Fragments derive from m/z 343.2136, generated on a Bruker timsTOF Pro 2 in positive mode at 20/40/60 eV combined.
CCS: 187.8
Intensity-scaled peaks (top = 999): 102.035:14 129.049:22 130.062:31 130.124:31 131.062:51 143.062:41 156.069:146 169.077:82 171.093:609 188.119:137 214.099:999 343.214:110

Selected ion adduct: [M+H]+. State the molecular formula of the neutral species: C19H26N4O2. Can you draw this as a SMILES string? COCC1(CNC(=O)NCc2nc3ccccc3n2C2CC2)CCC1. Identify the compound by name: 1-[(1-cyclopropyl-1H-1,3-benzodiazol-2-yl)methyl]-3-{[1-(methoxymethyl)cyclobutyl]methyl}urea.
